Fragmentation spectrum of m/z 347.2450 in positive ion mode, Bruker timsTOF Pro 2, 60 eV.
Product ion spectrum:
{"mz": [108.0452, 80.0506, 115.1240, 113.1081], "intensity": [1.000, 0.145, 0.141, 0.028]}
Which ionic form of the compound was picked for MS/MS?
[M+H]+
What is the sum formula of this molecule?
C19H30N4O2
SMILES:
CCN1CCN(C(=O)CC2CCN(C(=O)c3cccn3C)CC2)CC1
Common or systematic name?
1-(4-ethylpiperazin-1-yl)-2-[1-(1-methyl-1H-pyrrole-2-carbonyl)piperidin-4-yl]ethan-1-one
